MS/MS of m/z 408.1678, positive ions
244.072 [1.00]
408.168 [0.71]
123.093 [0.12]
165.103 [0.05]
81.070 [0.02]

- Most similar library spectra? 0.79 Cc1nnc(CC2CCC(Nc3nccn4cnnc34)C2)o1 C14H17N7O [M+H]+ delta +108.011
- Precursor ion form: [M+H]+
- What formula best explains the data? C21H21N5O4
- Peak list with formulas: 244.072 C12H10N3O3+; 165.103 C9H13N2O+; 123.093 C7H11N2+
- SMILES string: o1cccc1-c1cc(C(=O)NC2(c3noc(C)n3)CCCCC2)c2c(C)noc2n1
- Instrument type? Bruker timsTOF Pro 2
- CE: 20 eV
- CCS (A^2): 199.3
